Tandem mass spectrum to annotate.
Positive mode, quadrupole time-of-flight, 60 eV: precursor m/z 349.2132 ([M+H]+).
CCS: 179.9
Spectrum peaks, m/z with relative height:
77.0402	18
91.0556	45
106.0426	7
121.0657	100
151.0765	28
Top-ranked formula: C19H28N2O4
Structure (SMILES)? COc1ccc(CN2CC(OC)CC2C(=O)N2CCCC2)c(OC)c1
